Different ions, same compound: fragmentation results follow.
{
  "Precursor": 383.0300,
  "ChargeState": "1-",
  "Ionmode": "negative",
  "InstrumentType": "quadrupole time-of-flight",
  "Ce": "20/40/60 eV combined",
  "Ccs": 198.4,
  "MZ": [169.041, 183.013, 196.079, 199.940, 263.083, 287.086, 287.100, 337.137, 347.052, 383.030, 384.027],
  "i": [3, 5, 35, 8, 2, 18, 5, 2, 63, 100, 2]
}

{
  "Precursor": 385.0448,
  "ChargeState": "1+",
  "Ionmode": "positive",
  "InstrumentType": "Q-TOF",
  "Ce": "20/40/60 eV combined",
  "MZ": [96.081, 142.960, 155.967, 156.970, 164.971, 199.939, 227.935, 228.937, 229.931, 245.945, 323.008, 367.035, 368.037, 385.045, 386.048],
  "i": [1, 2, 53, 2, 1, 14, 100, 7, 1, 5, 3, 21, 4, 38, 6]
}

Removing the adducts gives 384.0373 from 383.0300 as [M-H]-; 384.0375 from 385.0448 as [M+H]+.
Question: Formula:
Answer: C16H17ClN2O3S2
Question: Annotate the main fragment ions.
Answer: from the [M-H]- precursor, 347.052 C16H15N2O3S2-, 199.940 C7H3ClNS2-
Question: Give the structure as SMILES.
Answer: s1cc(C(=O)N2CCCC(CCC(=O)O)C2)nc1-c1ccc(Cl)s1
